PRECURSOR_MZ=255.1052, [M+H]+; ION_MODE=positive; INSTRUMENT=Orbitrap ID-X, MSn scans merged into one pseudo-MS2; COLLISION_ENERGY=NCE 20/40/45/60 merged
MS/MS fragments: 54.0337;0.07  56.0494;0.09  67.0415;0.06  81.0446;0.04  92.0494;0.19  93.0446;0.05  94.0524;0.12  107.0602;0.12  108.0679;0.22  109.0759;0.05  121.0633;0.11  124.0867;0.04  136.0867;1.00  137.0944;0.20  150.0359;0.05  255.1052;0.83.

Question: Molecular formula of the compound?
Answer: C11H12F2N4O
Question: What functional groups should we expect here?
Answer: pyrimidine
Question: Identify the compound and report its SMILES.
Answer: CCc1cc(NCc2cc(C(F)F)on2)ncn1
